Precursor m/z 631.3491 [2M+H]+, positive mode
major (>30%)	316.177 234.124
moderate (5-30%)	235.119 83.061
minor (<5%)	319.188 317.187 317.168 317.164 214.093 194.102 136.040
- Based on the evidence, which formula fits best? C16H21N5O2
- Structure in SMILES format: Cc1cc(C(=O)N2CCN(C)C(c3nccn3C)C2)cc(O)n1
- Best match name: 6-methyl-4-[4-methyl-3-(1-methyl-1H-imidazol-2-yl)piperazine-1-carbonyl]pyridin-2-ol
- MS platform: Bruker timsTOF Pro 2
- Collision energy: 20/40/60 eV combined
